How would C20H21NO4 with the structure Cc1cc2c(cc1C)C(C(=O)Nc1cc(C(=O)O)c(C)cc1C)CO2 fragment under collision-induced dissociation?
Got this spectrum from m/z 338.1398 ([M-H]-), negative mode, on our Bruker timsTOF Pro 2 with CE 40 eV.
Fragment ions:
idx  mz  INTENSITY  annotation
1  120.081  100  C8H10N-
2  164.072  73  C9H10NO2-
3  147.080  7  C10H11O-
CCS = 175.3
